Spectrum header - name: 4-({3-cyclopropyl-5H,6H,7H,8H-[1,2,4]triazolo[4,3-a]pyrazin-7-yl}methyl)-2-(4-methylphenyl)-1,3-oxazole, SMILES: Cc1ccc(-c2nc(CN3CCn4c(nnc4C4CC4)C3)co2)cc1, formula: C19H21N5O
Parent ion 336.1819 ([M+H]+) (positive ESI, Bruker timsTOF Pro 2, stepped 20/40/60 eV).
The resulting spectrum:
#1 336.1827: 100.0 (C19H22N5O+)
#2 199.1236: 75.1 (C13H15N2+)
#3 174.0918: 8.1 (C11H12NO+)
#4 172.0763: 13.6 (C11H10NO+)
#5 164.1057: 37.5
#6 163.0983: 25.6 (C8H11N4+)
#7 158.0965: 14.7
#8 149.0827: 9.7 (C7H9N4+)
#9 144.0809: 19.2 (C10H10N+)
#10 143.0735: 12.9 (C10H9N+)
#11 117.0702: 86.5
#12 115.0547: 32.9
#13 91.0546: 17.5 (C7H7+)
